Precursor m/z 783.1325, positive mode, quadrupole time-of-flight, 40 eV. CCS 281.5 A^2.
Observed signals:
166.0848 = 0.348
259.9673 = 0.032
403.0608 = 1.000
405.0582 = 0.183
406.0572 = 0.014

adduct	[2M+Na]+
neutral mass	380.0710
formula	C16H17ClN4O3S
